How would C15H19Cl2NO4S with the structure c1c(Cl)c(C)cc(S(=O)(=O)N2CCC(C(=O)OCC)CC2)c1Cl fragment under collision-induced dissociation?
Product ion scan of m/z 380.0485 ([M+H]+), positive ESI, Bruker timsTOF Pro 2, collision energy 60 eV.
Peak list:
abundant, over 30%: 123.0002 [C7H4Cl+]; 158.9767 [C7H5Cl2+]
less abundant, 5 to 30%: 82.0655 [C5H8N+]; 84.0811 [C5H10N+]; 89.0390 [C7H5+]; 98.9998; 111.0001 [C6H4Cl+]; 146.9767 [C6H5Cl2+]; 174.9714; 186.9828
Collision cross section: 180.5
